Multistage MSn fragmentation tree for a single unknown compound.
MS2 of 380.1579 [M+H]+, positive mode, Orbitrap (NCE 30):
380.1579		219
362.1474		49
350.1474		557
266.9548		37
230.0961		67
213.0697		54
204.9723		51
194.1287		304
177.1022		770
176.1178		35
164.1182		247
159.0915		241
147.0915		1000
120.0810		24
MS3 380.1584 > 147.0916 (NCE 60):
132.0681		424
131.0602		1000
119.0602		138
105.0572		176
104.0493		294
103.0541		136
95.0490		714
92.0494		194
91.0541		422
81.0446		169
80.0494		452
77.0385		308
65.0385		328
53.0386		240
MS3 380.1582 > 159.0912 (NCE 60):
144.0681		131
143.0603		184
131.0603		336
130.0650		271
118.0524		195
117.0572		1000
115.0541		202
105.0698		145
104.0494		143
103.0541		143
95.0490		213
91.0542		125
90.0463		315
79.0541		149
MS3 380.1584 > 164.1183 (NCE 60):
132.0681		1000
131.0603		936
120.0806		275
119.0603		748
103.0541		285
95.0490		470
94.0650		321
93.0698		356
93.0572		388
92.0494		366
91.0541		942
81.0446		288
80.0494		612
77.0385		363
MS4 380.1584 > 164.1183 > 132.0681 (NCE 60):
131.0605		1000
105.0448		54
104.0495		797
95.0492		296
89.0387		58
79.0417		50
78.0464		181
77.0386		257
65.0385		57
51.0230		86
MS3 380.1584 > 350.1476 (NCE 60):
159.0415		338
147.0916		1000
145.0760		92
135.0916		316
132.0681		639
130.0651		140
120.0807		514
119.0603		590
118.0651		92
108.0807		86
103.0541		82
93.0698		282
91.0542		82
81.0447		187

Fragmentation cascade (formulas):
C19H21F3N3O2+ -(C10H10F3NO2)-> C9H11N2+
C19H21F3N3O2+ -(C9H10F3NO2)-> C10H11N2+
C19H21F3N3O2+ -(C10H7F3O2)-> C9H14N3+ -(CH6N)-> C8H8N2+
C19H21F3N3O2+ -(CH2O)-> C18H19F3N3O+
1. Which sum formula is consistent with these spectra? C19H20F3N3O2
2. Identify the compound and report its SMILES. O=C(Cc1ccc(C(F)(F)F)cc1)N1CCc2[nH]cnc2C12CCOCC2
